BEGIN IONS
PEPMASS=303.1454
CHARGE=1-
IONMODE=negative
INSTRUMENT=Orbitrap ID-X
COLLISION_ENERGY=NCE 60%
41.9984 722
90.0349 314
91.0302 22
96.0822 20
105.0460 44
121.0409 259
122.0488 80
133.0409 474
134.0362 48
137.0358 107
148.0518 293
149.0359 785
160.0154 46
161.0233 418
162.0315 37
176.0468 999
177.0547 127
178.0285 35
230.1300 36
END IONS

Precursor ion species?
[M-H]-
Which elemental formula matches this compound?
C15H20N4O3
Are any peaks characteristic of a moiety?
41.9984 = cyanate
Notes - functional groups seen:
amide, piperidine, pyrimidine
Top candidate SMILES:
CC1CCN(C(=O)C(=O)N2CCc3c(nc[nH]c3=O)C2)CC1
